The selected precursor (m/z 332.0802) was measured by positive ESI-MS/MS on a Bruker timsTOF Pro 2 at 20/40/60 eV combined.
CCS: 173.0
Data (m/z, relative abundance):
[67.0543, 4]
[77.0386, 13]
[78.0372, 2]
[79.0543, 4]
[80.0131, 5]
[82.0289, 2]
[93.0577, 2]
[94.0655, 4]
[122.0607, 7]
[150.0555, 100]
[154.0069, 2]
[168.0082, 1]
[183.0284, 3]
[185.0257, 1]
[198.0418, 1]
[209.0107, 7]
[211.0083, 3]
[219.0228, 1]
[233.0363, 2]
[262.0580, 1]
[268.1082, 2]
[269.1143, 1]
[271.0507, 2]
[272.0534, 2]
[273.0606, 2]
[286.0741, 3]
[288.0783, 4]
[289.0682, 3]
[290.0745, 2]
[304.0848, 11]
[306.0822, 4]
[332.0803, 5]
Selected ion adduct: [M+H]+
What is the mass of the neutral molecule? 331.0724
Neutral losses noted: CO (carbon monoxide) to 304.0848
What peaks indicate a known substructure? 77.0386 = phenyl
Chemical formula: C16H14ClN3O3
functional_groups: methoxy; benzene ring; aryl chloride
Which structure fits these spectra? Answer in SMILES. COc1c(Cl)cccc1-c1noc(-c2noc3c2CCCC3)n1
